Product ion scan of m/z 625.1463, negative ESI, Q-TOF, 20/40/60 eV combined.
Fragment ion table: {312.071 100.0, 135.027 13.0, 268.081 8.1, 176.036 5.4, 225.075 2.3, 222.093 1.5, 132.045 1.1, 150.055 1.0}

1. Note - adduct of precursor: [2M-H]-
2. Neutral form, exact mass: 313.0773
3. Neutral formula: C17H15NO3S
4. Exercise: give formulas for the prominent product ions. 312.071 C17H14NO3S-, 268.081 C16H14NOS-, 135.027 C8H7S-
5. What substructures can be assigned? carboxylic acid; amide; thioether; benzene ring
6. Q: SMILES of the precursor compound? c1cccc2c1SCC2C(=O)NCc1cccc(C(=O)O)c1
